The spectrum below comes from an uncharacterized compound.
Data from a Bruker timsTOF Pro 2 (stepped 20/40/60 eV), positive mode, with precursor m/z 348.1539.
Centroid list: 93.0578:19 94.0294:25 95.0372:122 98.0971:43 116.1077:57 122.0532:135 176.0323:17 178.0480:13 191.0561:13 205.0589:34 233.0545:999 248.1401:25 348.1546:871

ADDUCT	[M+H]+
NEUTRAL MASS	347.1457
PRECURSOR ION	C15H21F3N3O3+
FRAGMENTS	233.0545 C9H8F3N2O2+; 116.1077 C6H14NO+; 98.0971 C6H12N+
FORMULA	C15H20F3N3O3
RDBE	6
GROUPS	urea; pyridine; morpholine; trifluoromethyl
SMILES	CC1CN(C(=O)NCc2ccncc2OCC(F)(F)F)CC(C)O1
NAME	(2R,6S)-2,6-dimethyl-N-{[3-(2,2,2-trifluoroethoxy)pyridin-4-yl]methyl}morpholine-4-carboxamide
